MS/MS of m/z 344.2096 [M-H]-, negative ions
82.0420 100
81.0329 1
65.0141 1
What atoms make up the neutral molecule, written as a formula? C18H27N5O2. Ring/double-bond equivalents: 8. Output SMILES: Cc1noc(C)c1CC(C)NC(=O)Nc1ccnn1C1CCCCC1. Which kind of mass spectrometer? Bruker timsTOF Pro 2. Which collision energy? 60 eV. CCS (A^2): 191.1.
